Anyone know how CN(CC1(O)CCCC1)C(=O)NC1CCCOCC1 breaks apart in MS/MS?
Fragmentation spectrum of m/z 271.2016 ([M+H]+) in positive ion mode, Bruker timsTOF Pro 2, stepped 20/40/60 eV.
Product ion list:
```text
112.112|100% (C7H14N+)
253.192|76% (C14H25N2O2+)
81.070|43% (C6H9+)
79.054|23% (C6H7+)
130.123|20% (C7H16NO+)
138.092|11% (C8H12NO+)
271.202|9% (C14H27N2O3+)
77.039|8%
110.097|4% (C7H12N+)
109.076|2% (C6H9N2+)
70.065|2% (C4H8N+)
```
Ion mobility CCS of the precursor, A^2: 164.4
